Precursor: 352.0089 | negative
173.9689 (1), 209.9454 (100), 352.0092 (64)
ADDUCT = [M-H]-
CANDIDATE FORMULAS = C16H2F3N5O2 (+0.3 ppm), C12H16ClNO5S2 (+0.9 ppm), C10H13ClN3O7P (-5.1 ppm), C10H19Cl2FNO3PS (-6.4 ppm), C8H14Cl2FN3O7 (-8.8 ppm); 126 CHNOPSFCl formulas within 10 ppm
FORMULA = C12H16ClNO5S2
FRAGMENTS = 209.9454 C5H5ClNO2S2-
SMILES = Cc1cc(S(=O)(=O)NCC2(C(=O)O)CCOCC2)sc1Cl
INSTRUMENT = Bruker timsTOF Pro 2
COLLISION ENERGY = 20 eV
CCS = 173.1
